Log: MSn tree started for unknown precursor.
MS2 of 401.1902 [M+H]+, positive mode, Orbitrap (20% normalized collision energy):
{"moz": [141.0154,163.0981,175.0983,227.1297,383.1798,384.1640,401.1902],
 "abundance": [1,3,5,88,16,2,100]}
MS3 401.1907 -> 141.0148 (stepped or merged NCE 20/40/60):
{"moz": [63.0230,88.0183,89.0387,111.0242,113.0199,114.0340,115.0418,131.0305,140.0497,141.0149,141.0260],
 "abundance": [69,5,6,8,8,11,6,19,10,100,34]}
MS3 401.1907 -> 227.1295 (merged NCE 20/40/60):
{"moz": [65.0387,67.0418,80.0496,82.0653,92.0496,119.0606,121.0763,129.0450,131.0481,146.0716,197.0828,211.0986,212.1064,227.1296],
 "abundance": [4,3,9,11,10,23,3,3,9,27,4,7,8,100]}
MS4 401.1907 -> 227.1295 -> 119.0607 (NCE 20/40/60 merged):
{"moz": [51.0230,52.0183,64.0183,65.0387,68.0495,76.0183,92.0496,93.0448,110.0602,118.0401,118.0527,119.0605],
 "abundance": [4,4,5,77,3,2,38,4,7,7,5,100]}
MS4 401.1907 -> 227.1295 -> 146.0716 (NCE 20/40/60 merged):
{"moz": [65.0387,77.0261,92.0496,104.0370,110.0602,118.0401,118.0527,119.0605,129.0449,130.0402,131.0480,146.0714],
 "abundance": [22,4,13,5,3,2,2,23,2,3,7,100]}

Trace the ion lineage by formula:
C20H23F2N6O+ -(C13H20N6)-> C7H3F2O+
C20H23F2N6O+ -(C7H8F2N2O)-> C13H15N4+ -(C5H7N)-> C8H8N3+
Which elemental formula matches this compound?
C20H22F2N6O
Assigned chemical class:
Benzene and substituted derivatives / Benzoic acids and derivatives
Predicted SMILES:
CCc1c[nH]c2ncnc(N3CCC(N)(CNC(=O)c4ccc(F)cc4F)C3)c12
